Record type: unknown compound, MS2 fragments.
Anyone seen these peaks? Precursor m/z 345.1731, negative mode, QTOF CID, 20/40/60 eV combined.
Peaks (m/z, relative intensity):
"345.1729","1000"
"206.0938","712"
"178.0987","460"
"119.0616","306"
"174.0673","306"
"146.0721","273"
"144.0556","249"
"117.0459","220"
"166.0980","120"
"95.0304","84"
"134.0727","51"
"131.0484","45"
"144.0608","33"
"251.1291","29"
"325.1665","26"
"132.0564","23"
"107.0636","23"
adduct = [M-H]-
neutral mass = 346.1805
precursor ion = C18H22FN4O2-
fragments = 206.0938 C10H12N3O2-, 178.0987 C9H12N3O-, 119.0616 C7H7N2-
formula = C18H23FN4O2
rdbe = 9
groups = amide; methoxy; tertiary amine; benzene ring; pyrrolidine; imidazole; aryl fluoride
smiles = COC1CC(c2ncc[nH]2)N(CC(=O)N(C)Cc2ccccc2F)C1
